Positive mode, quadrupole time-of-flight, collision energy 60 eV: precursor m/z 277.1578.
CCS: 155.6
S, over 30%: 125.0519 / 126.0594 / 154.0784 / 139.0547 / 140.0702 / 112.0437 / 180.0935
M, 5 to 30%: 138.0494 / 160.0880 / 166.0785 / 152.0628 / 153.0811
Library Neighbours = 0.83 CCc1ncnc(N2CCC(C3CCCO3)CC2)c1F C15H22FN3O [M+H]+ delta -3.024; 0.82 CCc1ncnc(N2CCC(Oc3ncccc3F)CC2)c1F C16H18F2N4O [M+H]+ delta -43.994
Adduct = [M+H]+
Formula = C13H17FN6
Smiles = CCc1ncnc(N2CCC(n3ccnn3)CC2)c1F
